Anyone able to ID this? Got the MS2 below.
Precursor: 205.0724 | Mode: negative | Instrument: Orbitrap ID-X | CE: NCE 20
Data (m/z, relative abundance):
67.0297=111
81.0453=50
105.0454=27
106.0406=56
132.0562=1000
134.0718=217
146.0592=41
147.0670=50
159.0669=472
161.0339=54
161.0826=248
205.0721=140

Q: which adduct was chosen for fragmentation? [M-H]-. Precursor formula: C9H9N4O2-. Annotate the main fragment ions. 161.0826 C8H9N4-, 159.0669 C8H7N4-, 147.0670 C7H7N4-, 146.0592 C7H6N4-, 132.0562 C7H6N3-, 81.0453 C4H5N2-, 67.0297 C3H3N2-. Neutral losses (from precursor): CO2 (carbon dioxide) to 161.0826, CH2O2 (formic acid (or H2O + CO)) to 159.0669. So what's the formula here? C9H10N4O2. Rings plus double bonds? 7. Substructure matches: carboxylic acid, pyrazole. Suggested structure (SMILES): Cn1cc(-c2ccn(CC(=O)O)n2)cn1.
